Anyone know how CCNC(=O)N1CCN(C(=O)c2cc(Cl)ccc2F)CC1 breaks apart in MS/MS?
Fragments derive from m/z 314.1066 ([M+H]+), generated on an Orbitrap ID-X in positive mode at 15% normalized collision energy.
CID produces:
High [>30%]: 243.0700 [C11H13ClFN2O+]
Mid [5-30%]: 156.9852 [C7H3ClFO+]
Low [<5%]: 200.0274 [C9H8ClFNO+]
